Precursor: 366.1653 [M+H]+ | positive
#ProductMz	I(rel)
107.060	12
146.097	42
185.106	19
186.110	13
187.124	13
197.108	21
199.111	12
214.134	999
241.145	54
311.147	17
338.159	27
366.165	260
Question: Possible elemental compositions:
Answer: C16H18F3N7 (+1.2 ppm), C17H23N3O6 (-1.8 ppm), C20H25ClFNO2 (+6.1 ppm), C20H22F3NO2 (-6.1 ppm), C10H25F2N5O5S (+9.8 ppm); 71 CHNOPSFCl formulas within 10 ppm
Question: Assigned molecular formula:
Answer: C16H18F3N7
Question: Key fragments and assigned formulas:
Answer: 214.134 C13H16N3+
Question: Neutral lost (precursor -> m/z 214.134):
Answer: C3H3F3N4
Question: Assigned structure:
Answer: CCc1c(NCc2nnnn2CC(F)(F)F)cnn1-c1ccccc1C
Question: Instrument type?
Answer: Bruker timsTOF Pro 2
Question: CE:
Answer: 20 eV
Question: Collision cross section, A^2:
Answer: 180.3
